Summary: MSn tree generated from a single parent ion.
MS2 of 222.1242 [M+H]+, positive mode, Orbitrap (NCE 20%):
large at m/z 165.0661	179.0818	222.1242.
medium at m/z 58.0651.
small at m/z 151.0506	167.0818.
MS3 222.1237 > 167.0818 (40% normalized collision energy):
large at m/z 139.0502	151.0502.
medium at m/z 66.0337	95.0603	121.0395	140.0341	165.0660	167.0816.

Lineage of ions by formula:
C11H16N3O2+ -(C3H5N)-> C8H11N2O2+
Give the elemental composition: C11H15N3O2. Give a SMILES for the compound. C(=O)(O)c1ccnc(N2CCCNCC2)c1.
